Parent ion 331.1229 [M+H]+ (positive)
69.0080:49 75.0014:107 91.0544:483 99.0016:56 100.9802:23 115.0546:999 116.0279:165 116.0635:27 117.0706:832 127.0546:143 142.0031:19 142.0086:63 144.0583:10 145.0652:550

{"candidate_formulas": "C16H18N4O2S (+1.7 ppm), C13H25ClFO4P (-2.1 ppm), C15H23ClN2O2S (-3.8 ppm), C14H17F3N4S (+9.2 ppm); 68 CHNOPSFCl formulas within 10 ppm", "formula": "C16H18N4O2S", "precursor_ion": "C16H19N4O2S+", "fragments": "145.0652 C10H9O+; 117.0706 C9H9+; 115.0546 C9H7+", "rdbe": "10", "smiles": "CCN(C(=O)Nc1nnc(C)s1)C(C)c1cc2ccccc2o1", "instrument": "Bruker timsTOF Pro 2", "collision_energy": "60 eV", "ccs": "179.0"}
